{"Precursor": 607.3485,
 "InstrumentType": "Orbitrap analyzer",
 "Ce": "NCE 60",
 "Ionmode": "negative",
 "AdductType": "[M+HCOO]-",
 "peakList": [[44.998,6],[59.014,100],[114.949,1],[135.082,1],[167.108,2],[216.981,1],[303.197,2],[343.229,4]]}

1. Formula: C32H50O8
2. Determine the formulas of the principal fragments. 343.229 C22H31O3-, 59.014 C2H3O2-, 44.998 CHO2-
3. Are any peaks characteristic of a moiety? 59.014 = acetate or sugar cross-ring ion
4. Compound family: Steroids and steroid derivatives / Cucurbitacins
5. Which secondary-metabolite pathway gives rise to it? Terpenoids / Triterpenoids
6. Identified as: Cucurbitacin IIa
7. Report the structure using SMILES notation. CC(=O)OC(C)(C)CCC(=O)C(C)(O)C1C(O)CC2(C)C3CC=C4C(CC(O)C(O)C4(C)C)C3(C)C(=O)CC12C
